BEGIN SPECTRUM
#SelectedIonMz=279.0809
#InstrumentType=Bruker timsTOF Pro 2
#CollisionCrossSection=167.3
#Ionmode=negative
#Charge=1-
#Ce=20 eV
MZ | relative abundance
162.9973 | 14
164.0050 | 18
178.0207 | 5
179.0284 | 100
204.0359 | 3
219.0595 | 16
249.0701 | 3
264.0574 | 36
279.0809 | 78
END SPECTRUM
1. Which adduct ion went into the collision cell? [M-H]-
2. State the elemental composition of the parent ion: C13H15N2O3S-
3. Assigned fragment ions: 264.0574 C12H12N2O3S-, 179.0284 C8H7N2OS-, 164.0050 C7H4N2OS-
4. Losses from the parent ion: CH3 (a methyl radical) to 264.0574
5. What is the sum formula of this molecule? C13H16N2O3S
6. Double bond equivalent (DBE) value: 7
7. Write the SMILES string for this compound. C(Sc1nc2ccc(OC)cc2[nH]1)C1COCOC1
